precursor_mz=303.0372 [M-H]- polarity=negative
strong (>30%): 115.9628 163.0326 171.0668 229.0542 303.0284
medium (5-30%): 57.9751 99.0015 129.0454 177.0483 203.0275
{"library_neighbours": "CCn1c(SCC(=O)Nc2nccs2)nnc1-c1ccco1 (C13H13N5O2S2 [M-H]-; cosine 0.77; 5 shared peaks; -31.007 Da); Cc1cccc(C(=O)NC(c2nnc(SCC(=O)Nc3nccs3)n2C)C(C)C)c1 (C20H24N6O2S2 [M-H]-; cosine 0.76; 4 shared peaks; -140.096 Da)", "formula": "C13H12N4OS2", "precursor_ion": "C13H11N4OS2-", "fragments": "203.0275 C10H7N2OS-, 177.0483 C9H9N2S-, 163.0326 C8H7N2S-, 129.0454 C8H5N2-, 99.0015 C3H3N2S-, 57.9751 CNS-", "smiles": "Cc1cc(C)c(C#N)c(SCC(=O)Nc2nccs2)n1", "instrument": "Orbitrap ID-X", "collision_energy": "stepped or merged NCE 20/30/60"}
